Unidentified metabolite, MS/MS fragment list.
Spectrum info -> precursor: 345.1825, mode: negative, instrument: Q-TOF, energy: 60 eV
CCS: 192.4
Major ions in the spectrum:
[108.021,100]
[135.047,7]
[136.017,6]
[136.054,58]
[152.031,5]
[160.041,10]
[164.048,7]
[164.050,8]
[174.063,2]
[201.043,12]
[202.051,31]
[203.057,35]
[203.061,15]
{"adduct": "[M-H]-", "neutral_mass": "346.1893", "precursor_ion": "C19H25N2O4-", "fragments": "164.048 C9H8O3-; 160.041 C9H6NO2-; 136.054 C8H8O2-; 135.047 C8H7O2-", "formula": "C19H26N2O4", "rdbe": "8", "groups": "amide; benzene ring", "smiles": "c1c(C(=O)NC2C3CCC(C3)C2C(N)=O)ccc(OCC)c1OCC"}
